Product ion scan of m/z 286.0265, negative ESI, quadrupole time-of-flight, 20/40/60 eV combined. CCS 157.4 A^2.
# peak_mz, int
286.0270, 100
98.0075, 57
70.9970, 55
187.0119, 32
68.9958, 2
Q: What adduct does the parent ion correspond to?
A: [M-H]-
Q: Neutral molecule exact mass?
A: 287.0340
Q: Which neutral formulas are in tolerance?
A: C11H8F3N3OS (-0.8 ppm), C8H15ClNO6P (+4.3 ppm), C10H6N7O2P (+6.0 ppm), C8H16Cl2N3O2P (-6.8 ppm), C9H2FN9O2 (+7.8 ppm); 48 CHNOPSFCl formulas within 10 ppm
Q: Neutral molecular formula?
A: C11H8F3N3OS
Q: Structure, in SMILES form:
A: Cc1ncsc1C(=O)Nc1cc(C(F)(F)F)ccn1
